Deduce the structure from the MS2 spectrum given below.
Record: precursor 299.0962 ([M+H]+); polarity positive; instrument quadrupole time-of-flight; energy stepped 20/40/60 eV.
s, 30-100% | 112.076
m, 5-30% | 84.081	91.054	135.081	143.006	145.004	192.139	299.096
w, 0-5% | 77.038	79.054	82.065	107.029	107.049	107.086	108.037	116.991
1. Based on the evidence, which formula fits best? C14H16ClFN2O2
2. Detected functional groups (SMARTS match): amide, lactam, benzene ring, aryl fluoride, aryl chloride
3. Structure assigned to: N-[(4-chloro-3-fluorophenyl)methyl]-1-methyl-6-oxopiperidine-2-carboxamide
4. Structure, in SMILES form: CN1C(=O)CCCC1C(=O)NCc1ccc(Cl)c(F)c1
